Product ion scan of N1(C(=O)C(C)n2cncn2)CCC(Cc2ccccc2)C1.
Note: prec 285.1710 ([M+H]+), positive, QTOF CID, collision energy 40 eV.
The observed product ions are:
strong (>30%): 188.144 [C13H18N+]
medium (5-30%): 91.055 [C7H7+] 117.071 [C9H9+] 131.086 [C10H11+] 143.086 [C11H11+] 145.102 [C11H13+] 160.113 [C11H14N+] 162.128 [C11H16N+] 216.140 [C14H18NO+]
weak (<5%): 97.089 [C6H11N+] 105.071 [C8H9+] 115.055 [C9H7+] 119.087 [C9H11+] 125.085 [C5H9N4+] 128.063 [C10H8+] 130.078 [C10H10+]
CCS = 174.1
